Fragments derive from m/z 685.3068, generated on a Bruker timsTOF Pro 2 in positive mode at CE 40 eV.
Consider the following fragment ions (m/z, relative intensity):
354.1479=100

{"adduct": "[2M+Na]+", "neutral_mass": "331.1584", "formula": "C19H22FNO3", "rdbe": "9"}
